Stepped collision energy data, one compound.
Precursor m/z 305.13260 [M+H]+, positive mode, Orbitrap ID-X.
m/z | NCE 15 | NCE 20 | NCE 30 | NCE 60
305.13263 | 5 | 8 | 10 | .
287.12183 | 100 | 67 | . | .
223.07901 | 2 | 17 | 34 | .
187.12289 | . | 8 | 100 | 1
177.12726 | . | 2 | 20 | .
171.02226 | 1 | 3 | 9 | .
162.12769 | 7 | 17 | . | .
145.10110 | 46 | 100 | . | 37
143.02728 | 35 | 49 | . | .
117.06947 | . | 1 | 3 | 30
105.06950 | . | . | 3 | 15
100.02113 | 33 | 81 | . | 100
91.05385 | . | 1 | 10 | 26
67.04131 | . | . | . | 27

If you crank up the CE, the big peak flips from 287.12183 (C16H19N2OS+) to 100.02113 (C4H6NS+).
Q: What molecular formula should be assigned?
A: C16H20N2O2S
Q: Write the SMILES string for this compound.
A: CC(O)(CCc1ccccc1)CNC(=O)Nc1cccs1
